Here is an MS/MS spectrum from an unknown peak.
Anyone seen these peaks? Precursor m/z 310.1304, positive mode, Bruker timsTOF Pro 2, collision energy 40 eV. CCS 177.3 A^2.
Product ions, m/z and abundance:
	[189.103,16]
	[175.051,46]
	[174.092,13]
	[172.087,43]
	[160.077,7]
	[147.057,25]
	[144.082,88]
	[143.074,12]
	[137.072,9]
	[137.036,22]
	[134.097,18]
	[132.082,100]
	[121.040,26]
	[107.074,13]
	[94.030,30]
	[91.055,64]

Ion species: [M+H]+. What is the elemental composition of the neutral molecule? C16H15N5O2. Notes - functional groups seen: amide; phenol; benzene ring; pyridine. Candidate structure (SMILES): Cc1ccc(-n2nnc(C(=O)Nc3ncccc3O)c2C)cc1. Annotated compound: N-(3-hydroxypyridin-2-yl)-5-methyl-1-(4-methylphenyl)-1H-1,2,3-triazole-4-carboxamide.
